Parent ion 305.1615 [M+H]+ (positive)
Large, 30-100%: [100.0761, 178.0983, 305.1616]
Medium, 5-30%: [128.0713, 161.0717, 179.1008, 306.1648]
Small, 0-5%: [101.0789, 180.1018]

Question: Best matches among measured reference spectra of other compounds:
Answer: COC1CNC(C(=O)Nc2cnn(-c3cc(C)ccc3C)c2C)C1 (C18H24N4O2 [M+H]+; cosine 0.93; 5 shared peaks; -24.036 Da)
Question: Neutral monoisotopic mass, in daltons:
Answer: 304.1535
Question: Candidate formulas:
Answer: C15H20N4O3 (+2.2 ppm), C12H24ClF3N2O (+4.3 ppm), C11H24F3N2O2P (+4.8 ppm), C9H21N8O2P (+5.6 ppm), C12H24N4O3S (-8.8 ppm); 20 CHNOPSFCl formulas within 10 ppm
Question: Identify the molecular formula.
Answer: C15H20N4O3
Question: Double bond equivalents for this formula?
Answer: 8
Question: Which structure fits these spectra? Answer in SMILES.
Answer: CC1OCCNC1C(=O)NCCn1c(=O)[nH]c2ccccc21
Question: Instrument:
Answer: Bruker timsTOF Pro 2
Question: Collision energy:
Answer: 20 eV
Question: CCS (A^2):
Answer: 168.9
